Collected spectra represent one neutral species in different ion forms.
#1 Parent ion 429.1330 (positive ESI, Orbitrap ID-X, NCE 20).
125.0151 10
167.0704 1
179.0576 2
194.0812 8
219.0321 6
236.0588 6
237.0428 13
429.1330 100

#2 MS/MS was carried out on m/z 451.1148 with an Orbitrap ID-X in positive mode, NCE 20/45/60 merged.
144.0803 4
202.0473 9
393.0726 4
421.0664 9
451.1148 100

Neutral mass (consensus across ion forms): 428.1257 from 429.1330 as [M+H]+, 428.1256 from 451.1148 as [M+Na]+
Formula	C21H21ClN4O4
Fragments	from the [M+Na]+ precursor, 421.0664 C19H15ClN4NaO4+; 393.0726 C18H15ClN4NaO3+; 202.0473 C9H9NNaO3+
Smiles	COc1ccc(C=NNC(=O)c2ccn(Cc3ccc(Cl)cc3)n2)c(OC)c1OC
